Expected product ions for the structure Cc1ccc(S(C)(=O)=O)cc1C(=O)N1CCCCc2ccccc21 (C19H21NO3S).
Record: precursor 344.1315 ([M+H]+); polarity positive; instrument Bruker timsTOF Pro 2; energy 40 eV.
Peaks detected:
107.050:180 119.050:31[C8H7O+] 132.045:342[C8H6NO+] 146.061:32[C9H8NO+] 169.032:134[C8H9O2S+] 183.048:22 197.027:999[C9H9O3S+] 265.147:31[C18H19NO+] 344.132:80[C19H22NO3S+]
Ion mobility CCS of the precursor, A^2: 177.7
